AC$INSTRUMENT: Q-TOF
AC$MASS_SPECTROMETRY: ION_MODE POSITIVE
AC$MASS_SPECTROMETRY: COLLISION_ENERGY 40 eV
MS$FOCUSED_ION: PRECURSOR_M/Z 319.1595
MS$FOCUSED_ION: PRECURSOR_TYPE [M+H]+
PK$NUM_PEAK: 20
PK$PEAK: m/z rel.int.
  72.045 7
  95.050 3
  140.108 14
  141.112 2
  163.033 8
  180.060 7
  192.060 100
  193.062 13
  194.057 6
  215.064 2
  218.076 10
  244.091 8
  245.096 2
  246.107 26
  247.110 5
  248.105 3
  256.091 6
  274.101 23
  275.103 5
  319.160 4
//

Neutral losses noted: C2H7N (dimethylamine or ethylamine) to 274.101
Which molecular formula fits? C16H22N4OS
Give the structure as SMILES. Cc1sc2ncnc(N3CCC(C(=O)N(C)C)CC3)c2c1C
Give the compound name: 1-{5,6-dimethylthieno[2,3-d]pyrimidin-4-yl}-N,N-dimethylpiperidine-4-carboxamide
